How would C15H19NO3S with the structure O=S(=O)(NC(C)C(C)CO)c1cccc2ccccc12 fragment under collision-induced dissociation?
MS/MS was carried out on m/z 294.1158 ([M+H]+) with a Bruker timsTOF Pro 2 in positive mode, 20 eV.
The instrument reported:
peak_mz = 127.055 143.049 155.061 191.017 193.012 208.043
height = 42 5 4 100 6 9
annotation = [C10H7+] - - [C10H7O2S+] - [C10H10NO2S+]
